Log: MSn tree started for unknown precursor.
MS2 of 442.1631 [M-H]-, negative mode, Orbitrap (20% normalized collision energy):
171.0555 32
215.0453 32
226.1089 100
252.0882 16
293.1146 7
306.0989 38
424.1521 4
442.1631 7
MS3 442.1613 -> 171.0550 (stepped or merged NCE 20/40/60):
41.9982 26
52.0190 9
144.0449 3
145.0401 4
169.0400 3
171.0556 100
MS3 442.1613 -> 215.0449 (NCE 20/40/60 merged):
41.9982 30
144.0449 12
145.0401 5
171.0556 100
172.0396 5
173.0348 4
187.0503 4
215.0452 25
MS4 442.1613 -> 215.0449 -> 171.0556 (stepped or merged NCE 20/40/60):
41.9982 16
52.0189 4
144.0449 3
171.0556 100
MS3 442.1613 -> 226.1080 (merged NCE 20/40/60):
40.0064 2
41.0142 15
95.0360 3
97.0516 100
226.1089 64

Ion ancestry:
C23H20N7O3- -(C15H15N2O3)-> C8H5N5-
C23H20N7O3- -(C14H15N2O)-> C9H5N5O2- -(CO2)-> C8H5N5-
1. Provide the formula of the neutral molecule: C23H21N7O3
2. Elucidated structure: O=C(CC1NC(=O)c2ccccc2NC1=O)Nc1n[nH]c(CCc2c[nH]c3ccccc23)n1
